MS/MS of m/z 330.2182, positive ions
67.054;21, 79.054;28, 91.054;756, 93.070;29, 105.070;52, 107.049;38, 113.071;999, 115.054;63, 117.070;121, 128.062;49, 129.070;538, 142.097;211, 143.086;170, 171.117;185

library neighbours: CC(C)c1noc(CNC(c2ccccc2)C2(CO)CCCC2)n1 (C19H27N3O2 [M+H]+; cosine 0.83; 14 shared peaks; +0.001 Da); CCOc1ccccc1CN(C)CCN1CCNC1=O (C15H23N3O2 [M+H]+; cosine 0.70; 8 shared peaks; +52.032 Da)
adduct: [M+H]+
neutral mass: 329.2103
formula: C19H27N3O2
fragments: 171.117 C13H15+; 143.086 C11H11+; 142.097 C6H12N3O+; 129.070 C10H9+; 117.070 C9H9+; 115.054 C9H7+; 113.071 C5H9N2O+; 91.054 C7H7+
diagnostic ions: 91.054 = benzyl/tropylium
smiles: CC(C)c1nnc(CNC(c2ccccc2)C2(CO)CCCC2)o1
instrument: Bruker timsTOF Pro 2
collision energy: 40 eV
ccs: 185.2
